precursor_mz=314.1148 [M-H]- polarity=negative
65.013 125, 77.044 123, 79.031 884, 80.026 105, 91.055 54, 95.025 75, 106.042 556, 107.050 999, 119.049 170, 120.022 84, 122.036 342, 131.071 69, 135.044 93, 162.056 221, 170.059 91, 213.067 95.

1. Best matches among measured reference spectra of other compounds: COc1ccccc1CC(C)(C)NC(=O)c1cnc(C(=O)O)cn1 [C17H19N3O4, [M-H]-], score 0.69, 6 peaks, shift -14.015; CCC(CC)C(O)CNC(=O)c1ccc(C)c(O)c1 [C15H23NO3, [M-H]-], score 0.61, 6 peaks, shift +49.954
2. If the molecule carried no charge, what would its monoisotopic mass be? 315.1219
3. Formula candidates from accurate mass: C16H17N3O4 (+0.5 ppm), C9H17N9O2S (-1.6 ppm), C9H22FN5O2S2 (+6.9 ppm), C16H17F4NO (-8.1 ppm), C11H23F2N3OS2 (-9.5 ppm); 44 CHNOPSFCl formulas within 10 ppm
4. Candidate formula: C16H17N3O4
5. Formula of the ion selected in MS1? C16H16N3O4-
6. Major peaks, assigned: 107.050 C7H7O-, 106.042 C5H4N3-, 79.031 C4H3N2-
7. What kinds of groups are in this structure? carboxylic acid; amide; benzene ring
8. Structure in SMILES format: CCOc1cccc(CCNC(=O)c2cnc(C(=O)O)cn2)c1
9. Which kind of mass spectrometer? Bruker timsTOF Pro 2
10. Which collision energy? 60 eV
11. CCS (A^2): 177.3
